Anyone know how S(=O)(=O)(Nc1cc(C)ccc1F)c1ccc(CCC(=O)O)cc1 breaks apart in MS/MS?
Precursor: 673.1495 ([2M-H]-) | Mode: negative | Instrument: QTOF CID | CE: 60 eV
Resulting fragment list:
| Ion m/z | int | ion |
| :--- | :--- | :--- |
| 292.0815 | 0.347 | C15H15FNO2S- |
| 208.1117 | 0.048 |  |
| 200.0865 | 0.025 |  |
| 188.0193 | 0.078 | C7H7FNO2S- |
| 168.0240 | 1.000 |  |
| 167.0171 | 0.515 | C8H7O2S- |
| 141.0021 | 0.036 | C6H5O2S- |
| 139.9967 | 0.024 | C6H3FNS- |
| 139.9936 | 0.085 | C6H4O2S- |
| 124.0605 | 0.058 |  |
| 124.0566 | 0.265 | C7H7FN- |
CCS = 234.2
